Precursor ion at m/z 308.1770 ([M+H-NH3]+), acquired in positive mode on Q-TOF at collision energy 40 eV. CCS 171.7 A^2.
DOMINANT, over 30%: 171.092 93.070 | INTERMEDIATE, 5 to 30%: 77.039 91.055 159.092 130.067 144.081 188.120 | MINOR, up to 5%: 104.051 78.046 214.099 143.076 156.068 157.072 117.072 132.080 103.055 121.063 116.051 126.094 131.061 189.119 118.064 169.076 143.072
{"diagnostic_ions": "77.039 = phenyl", "formula": "C19H24N4O", "name": "rac-(1R,5R,6S)-6-amino-N-[2-(1-phenyl-1H-pyrazol-5-yl)ethyl]bicyclo[3.2.0]heptane-3-carboxamide", "smiles": "NC1CC2CC(C(=O)NCCc3ccnn3-c3ccccc3)CC12"}
